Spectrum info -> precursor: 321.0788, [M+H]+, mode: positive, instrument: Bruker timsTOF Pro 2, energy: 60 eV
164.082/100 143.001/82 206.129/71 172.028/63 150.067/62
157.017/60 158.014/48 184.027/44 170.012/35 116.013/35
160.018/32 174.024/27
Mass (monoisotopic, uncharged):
320.0710
Possible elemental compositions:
C10H9FN10S (-0.4 ppm), C10H15F3O8 (-1.2 ppm), C11H17ClN4O3S (+1.7 ppm), C17H17FOS2 (+3.2 ppm), C10H21ClO7S (+5.8 ppm); 80 CHNOPSFCl formulas within 10 ppm
Formula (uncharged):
C11H17ClN4O3S
Which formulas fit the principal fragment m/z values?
206.129 C11H16N3O+, 172.028 C6H7ClN3O+, 164.082 C8H10N3O+, 150.067 C7H8N3O+, 143.001 C5H4ClN2O+
What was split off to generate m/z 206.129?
ClH2NO2S
What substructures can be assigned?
methoxy, sulfonamide, pyrrolidine, pyrimidine, aryl chloride
Report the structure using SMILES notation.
COc1ncc(Cl)c(N2CC(C)C(CS(N)(=O)=O)C2)n1
Proper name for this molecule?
rac-[(3R,4R)-1-(5-chloro-2-methoxypyrimidin-4-yl)-4-methylpyrrolidin-3-yl]methanesulfonamide
